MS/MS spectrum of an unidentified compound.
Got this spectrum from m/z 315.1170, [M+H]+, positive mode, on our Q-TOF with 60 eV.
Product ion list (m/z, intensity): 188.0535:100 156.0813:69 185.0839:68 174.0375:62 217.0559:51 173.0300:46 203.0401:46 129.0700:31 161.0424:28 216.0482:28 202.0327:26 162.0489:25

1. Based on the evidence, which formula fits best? C17H18N2O2S
2. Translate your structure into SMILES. Cc1sc(C2CCCO2)nc1-c1ccc2c(c1)CC(=O)N2C
